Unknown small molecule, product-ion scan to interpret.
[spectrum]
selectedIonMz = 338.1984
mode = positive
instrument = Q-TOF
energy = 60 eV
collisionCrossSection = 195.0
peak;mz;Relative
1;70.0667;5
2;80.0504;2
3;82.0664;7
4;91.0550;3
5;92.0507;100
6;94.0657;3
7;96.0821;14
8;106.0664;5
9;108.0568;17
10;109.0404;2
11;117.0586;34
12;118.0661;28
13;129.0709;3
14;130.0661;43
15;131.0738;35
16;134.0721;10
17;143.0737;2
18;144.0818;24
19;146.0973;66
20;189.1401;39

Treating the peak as [M+H]+ leaves a neutral of 338.1984 - 1.0073 = 337.1911 Da.
At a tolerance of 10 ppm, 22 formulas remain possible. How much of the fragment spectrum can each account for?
C16H24FN5O2 -0.8 ppm, 99%
C17H28N3O2P -2.3 ppm, 99%
C19H23N5O +2.6 ppm, 99%
C18H28ClN3O -2.9 ppm, 99%
C16H27N5OS -7.4 ppm, 99%
Rather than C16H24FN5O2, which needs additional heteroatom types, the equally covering C19H23N5O is selected (+2.6 ppm, RDBE 11).
So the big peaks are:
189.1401 C12H17N2+, loss of C7H7N3O
146.0973 C10H12N+, loss of C9H12N4O
131.0738 C9H9N+, loss of C10H15N4O
130.0661 C9H8N+, loss of C10H16N4O
118.0661 C8H8N+, loss of C11H16N4O
117.0586 C8H7N+, loss of C11H17N4O
92.0507 C6H6N+, loss of C13H18N4O
Rough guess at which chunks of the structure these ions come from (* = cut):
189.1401 *CN1CCC(Cc2cccnc2)CC1
92.0507 *Cc1cccnc1
Output: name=3-[(1-{[3-(1-methyl-1H-pyrazol-4-yl)-1,2-oxazol-5-yl]methyl}piperidin-4-yl)methyl]pyridine; formula=C19H23N5O; smiles=Cn1cc(-c2cc(CN3CCC(Cc4cccnc4)CC3)on2)cn1
